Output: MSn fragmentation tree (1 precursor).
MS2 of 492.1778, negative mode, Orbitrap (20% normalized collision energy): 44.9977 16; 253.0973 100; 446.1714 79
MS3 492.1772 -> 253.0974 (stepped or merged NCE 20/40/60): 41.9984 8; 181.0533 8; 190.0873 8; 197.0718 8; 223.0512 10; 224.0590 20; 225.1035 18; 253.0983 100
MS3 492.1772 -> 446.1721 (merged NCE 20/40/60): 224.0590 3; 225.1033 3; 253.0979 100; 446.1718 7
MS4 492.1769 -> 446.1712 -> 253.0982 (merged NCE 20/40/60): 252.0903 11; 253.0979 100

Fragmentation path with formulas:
C26H26N3O7- -(C11H13NO5)-> C15H13N2O2-
C26H26N3O7- -(CH2O2)-> C25H24N3O5- -(C10H11NO3)-> C15H13N2O2-
ADDUCT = [M+HCOO]-
FORMULA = C25H25N3O5
SMILES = c1(CNC(=O)Nc2ccc3c(c2)C(=O)N(CC)c2ccccc2O3)ccc(OC)c(OC)c1
